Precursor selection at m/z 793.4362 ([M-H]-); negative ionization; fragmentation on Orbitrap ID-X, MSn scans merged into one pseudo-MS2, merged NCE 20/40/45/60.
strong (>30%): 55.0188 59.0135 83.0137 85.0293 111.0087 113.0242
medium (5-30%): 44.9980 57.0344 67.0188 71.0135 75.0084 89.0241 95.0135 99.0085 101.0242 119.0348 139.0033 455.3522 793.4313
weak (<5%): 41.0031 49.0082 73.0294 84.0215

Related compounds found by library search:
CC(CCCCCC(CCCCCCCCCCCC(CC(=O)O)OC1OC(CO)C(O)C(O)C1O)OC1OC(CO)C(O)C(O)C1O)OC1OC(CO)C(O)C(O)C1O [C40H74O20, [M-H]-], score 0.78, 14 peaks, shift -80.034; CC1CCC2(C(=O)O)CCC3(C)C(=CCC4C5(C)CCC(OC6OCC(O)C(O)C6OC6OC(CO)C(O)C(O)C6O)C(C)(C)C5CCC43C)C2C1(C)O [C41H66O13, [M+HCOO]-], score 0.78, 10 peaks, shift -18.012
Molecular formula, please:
C42H66O14
Which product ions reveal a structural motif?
113.0242 = hexuronic-acid or hexose ring fragment; 59.0135 = acetate or sugar cross-ring ion
Likely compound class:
Prenol lipids / Terpene glycosides
Compound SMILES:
CC1(C)CCC2(C(=O)O)CCC3(C)C(=CCC4C5(C)CCC(OC6OC(C(=O)O)C(O)C(OC7OC(CO)C(O)C(O)C7O)C6O)C(C)(C)C5CCC43C)C2C1
Which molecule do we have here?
Calenduloside G
Biological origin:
Aralia elata, Aralia armata
